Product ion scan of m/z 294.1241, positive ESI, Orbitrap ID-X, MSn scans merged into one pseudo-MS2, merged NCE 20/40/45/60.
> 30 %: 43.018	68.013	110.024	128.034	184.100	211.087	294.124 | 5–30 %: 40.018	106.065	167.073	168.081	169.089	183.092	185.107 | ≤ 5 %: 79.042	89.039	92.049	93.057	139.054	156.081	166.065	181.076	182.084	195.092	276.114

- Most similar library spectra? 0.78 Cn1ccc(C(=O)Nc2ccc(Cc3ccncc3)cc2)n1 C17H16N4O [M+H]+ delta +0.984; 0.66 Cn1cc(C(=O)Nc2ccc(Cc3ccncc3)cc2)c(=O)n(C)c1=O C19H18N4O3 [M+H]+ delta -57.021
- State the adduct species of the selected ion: [M+H]+
- Top-ranked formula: C17H15N3O2
- Major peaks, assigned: 211.087 C13H11N2O+, 110.024 C5H4NO2+, 68.013 C3H2NO+
- Write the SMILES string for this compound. Cc1ocnc1C(=O)Nc1ccc(Cc2ccncc2)cc1
